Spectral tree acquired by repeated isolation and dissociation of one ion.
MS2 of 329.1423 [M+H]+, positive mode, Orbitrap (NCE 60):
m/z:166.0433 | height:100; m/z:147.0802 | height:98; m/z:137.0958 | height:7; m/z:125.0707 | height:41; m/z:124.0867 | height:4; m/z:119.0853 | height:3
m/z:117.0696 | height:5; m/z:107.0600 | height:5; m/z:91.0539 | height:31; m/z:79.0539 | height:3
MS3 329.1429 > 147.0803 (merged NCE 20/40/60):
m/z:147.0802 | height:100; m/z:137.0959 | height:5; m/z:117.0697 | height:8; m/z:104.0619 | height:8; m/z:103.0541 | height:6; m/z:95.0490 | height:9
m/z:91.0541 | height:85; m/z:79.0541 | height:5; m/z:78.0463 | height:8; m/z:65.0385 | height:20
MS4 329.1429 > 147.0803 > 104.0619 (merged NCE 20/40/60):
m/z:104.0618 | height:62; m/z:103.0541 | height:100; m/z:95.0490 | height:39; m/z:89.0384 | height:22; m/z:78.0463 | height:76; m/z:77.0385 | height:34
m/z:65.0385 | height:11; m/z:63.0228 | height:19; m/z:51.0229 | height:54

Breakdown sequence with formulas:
C17H21N4OS+ -(C7H10N4S)-> C10H11O+ -(C2H3O)-> C8H8+
Proposed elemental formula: C17H20N4OS
Output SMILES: C(=S)(NC(=O)c1ccc(C(C)C)cc1)Nc1nc(C)cc(C)n1
